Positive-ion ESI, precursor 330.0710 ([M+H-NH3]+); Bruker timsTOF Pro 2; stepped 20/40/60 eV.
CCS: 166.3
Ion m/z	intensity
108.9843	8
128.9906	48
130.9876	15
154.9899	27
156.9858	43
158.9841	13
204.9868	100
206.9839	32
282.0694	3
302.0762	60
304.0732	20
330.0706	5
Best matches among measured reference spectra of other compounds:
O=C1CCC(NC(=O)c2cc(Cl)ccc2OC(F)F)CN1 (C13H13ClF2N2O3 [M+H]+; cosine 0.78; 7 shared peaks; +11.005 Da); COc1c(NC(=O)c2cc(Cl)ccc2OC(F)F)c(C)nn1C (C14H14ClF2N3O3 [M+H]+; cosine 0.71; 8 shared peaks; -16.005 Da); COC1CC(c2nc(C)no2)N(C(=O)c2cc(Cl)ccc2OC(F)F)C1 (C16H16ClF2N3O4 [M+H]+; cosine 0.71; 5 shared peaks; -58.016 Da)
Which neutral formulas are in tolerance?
C8H17ClF2N8OS (0.0 ppm), C16H12F6N2 (-0.6 ppm), C15H17ClF2N2O3 (+2.0 ppm), C11H15F5N4OS (+4.6 ppm); 101 CHNOPSFCl formulas within 10 ppm
Predicted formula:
C15H17ClF2N2O3
Give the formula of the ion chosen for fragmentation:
C15H15ClF2NO3+
Proposed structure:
CN(C(=O)c1cc(Cl)ccc1OC(F)F)C1(C(N)=O)CCCC1
